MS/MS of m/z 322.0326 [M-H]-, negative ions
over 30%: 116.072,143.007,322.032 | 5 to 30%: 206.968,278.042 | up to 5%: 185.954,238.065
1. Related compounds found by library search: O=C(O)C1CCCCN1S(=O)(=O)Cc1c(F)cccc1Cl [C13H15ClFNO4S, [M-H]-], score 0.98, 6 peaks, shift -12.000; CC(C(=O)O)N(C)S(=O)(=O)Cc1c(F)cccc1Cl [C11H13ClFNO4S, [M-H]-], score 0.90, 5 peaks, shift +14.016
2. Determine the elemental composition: C12H15ClFNO4S
3. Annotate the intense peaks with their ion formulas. 278.042 C11H14ClFNO2S-, 143.007 C7H5ClF-, 116.072 C5H10NO2-
4. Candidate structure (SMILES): CCCN(CC(=O)O)S(=O)(=O)Cc1c(F)cccc1Cl
5. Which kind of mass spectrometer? Bruker timsTOF Pro 2
6. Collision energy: 20 eV
7. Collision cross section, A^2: 169.6
